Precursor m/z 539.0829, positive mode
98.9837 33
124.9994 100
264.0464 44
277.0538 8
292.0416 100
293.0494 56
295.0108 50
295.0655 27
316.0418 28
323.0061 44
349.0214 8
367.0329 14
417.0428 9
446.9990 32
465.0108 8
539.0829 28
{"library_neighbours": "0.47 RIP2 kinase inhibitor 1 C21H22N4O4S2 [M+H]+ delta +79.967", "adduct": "[M+H]+", "formula": "C21H23N4O7PS2", "precursor_ion": "C21H24N4O7PS2+", "class": "Diazanaphthalenes / Benzodiazines", "smiles": "CC(C)(C)S(=O)(=O)c1cc2c(Nc3ccc4scnc4c3)ncnc2cc1OCCOP(=O)(O)O", "instrument": "Orbitrap ID-X", "collision_energy": "NCE 20/30/60 merged"}
